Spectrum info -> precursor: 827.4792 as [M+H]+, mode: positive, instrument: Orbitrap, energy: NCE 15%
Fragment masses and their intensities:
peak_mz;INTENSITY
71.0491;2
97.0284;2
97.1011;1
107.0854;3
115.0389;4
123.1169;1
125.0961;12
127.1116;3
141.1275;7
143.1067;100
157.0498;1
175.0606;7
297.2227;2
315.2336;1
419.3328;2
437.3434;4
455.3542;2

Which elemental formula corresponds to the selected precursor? C43H71O15+. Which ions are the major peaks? 175.0606 C7H11O5+; 143.1067 C8H15O2+; 125.0961 C8H13O+. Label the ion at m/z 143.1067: C8H15O2+. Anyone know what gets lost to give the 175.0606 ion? C36H60O10. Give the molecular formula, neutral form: C43H70O15. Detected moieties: ester, alcohol, glycoside, steroid-type tetracycle. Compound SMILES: CC(=O)OC1C(O)COC(OC2CCC34CC35CCC3(C)C(C6(C)CCC(C(C)(C)O)O6)C(O)CC3(C)C5CC(OC3OC(CO)C(O)C(O)C3O)C4C2(C)C)C1O. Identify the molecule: Isoastragaloside II. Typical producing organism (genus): Astragalus.
